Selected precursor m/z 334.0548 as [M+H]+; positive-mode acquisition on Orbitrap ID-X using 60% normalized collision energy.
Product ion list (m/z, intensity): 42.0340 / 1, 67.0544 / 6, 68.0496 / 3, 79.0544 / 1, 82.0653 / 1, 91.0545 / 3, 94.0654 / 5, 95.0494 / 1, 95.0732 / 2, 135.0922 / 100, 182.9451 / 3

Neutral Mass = 333.0477
Precursor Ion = C15H17BrN3O+
Fragments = 135.0922 C8H11N2+, 94.0654 C6H8N+
Formula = C15H16BrN3O
Rdbe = 9
Groups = amide; benzene ring; pyrazole; aryl bromide
Smiles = Cn1nc(CNC(=O)c2cccc(Br)c2)cc1C1CC1
